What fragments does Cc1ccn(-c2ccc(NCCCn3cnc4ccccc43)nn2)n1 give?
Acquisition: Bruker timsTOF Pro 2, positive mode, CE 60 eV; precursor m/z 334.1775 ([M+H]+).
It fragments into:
-----
Masse 188.0941 Int. 100;
Masse 79.0296 Int. 44;
Masse 134.0719 Int. 36;
Masse 106.0413 Int. 28;
Masse 132.0670 Int. 22;
Masse 216.1257 Int. 20;
Masse 120.0574 Int. 19;
Masse 147.0681 Int. 18
-----
CCS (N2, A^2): 179.1
